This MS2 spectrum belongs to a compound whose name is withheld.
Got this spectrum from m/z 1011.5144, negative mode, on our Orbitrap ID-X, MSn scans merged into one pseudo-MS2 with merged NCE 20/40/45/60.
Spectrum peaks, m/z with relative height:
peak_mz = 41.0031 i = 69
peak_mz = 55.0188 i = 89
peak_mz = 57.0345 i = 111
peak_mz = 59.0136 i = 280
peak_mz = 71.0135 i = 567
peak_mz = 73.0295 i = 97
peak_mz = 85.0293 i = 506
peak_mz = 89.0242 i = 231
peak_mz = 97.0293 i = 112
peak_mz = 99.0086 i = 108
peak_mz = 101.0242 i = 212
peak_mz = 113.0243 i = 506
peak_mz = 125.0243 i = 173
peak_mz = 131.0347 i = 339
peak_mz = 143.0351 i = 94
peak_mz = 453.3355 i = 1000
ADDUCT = [M-H]-
FORMULA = C51H80O20
GROUPS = carboxylic acid; alcohol; glycoside
SMILES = C=C1CCC2(C(=O)O)CCC3(C)C(=CCC4C5(C)CCC(OC6OC(COC7OCC(O)C(OC8OCC(O)C(O)C8O)C7O)C(OC7OCC(O)C(O)C7O)C(O)C6O)C(C)(C)C5CCC43C)C2C1C
